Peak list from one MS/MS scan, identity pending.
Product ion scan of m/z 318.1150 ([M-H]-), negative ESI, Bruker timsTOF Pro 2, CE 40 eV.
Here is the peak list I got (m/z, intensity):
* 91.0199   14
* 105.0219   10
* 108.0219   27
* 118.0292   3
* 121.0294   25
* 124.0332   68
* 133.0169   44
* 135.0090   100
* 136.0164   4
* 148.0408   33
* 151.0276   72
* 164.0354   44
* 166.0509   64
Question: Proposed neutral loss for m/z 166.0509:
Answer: C9H9FO
Question: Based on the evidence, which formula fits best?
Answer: C17H18FNO4
Question: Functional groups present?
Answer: amide; phenol; methoxy; benzene ring; aryl fluoride
Question: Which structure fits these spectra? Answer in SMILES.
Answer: COc1ccc(C(=O)NCCc2ccc(OC)c(F)c2)c(O)c1
Question: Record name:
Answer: N-[2-(3-fluoro-4-methoxyphenyl)ethyl]-2-hydroxy-4-methoxybenzamide
